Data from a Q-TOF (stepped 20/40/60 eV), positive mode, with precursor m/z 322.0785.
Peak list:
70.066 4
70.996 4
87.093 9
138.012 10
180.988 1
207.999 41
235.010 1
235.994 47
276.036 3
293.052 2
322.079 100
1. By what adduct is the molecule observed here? [M+H]+
2. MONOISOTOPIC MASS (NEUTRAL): 321.0703
3. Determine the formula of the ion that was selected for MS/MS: C15H17ClN3OS+
4. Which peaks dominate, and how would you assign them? 235.994 C11H7ClNOS+; 207.999 C10H7ClNS+; 87.093 C4H11N2+; 70.066 C4H8N+
5. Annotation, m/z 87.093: C4H11N2+
6. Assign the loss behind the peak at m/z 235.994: C4H10N2
7. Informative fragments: 70.066 = pyrrolinium (proline/pyrrolidine immonium)
8. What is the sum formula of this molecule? C15H16ClN3OS
9. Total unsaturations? 9
10. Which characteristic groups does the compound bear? amide; primary amine; benzene ring; pyrrolidine; thiazole; aryl chloride
11. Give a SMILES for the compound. NC1CCN(C(=O)Cc2csc(-c3ccccc3Cl)n2)C1
